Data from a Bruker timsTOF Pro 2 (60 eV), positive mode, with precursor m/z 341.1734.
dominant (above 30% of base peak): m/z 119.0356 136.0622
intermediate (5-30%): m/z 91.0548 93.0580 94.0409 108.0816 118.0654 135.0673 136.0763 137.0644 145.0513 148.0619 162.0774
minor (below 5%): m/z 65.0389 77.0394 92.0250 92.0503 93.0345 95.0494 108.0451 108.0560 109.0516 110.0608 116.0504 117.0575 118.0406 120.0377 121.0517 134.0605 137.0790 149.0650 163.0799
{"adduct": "[M+H]+", "formula": "C17H20N6O2", "smiles": "CC(C)Oc1cccc(NC(=O)C(C)n2cnc3c(N)ncnc32)c1"}
